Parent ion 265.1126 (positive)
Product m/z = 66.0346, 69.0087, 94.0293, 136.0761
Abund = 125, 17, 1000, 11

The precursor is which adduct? [M+H]+
Formula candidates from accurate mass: C13H22Cl2O (+2.1 ppm), C12H16N4OS (+3.2 ppm), C14H14F2N2O (-7.9 ppm), C14H17ClN2O (+9.0 ppm); 21 CHNOPSFCl formulas within 10 ppm
Which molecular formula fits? C12H16N4OS
Structural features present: amide
Deduced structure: CCc1nnc(NC(=O)c2cccn2C(C)C)s1
MS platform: Bruker timsTOF Pro 2
Energy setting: 60 eV
CCS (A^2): 163.8
